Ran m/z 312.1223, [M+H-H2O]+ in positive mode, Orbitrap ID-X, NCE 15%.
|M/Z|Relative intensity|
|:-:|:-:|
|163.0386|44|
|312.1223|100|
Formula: C18H19NO5
Precursor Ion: C18H18NO4+
Smiles: c1cc2c(o1)CCCC2(O)CNC(=O)c1cccc2c1OCCO2
